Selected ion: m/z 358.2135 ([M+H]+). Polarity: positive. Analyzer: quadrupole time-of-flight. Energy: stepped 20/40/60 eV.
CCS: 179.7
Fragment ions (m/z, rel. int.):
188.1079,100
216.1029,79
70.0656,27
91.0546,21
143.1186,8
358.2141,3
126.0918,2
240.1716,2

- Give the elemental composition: C20H27N3O3
- In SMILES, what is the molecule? NC(=O)CC1CCN(C(=O)C2CCCN2C(=O)Cc2ccccc2)CC1
